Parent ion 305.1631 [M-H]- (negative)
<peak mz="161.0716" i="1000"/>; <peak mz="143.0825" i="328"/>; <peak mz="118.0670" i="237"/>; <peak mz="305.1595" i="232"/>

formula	C15H22N4O3
fragments	161.0716 C9H9N2O-, 143.0825 C6H11N2O2-, 118.0670 C8H8N-
smiles	CC(NC(=O)NCC1CCCO1)c1ccc(NC(N)=O)cc1
instrument	Bruker timsTOF Pro 2
collision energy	20 eV
ccs	172.1
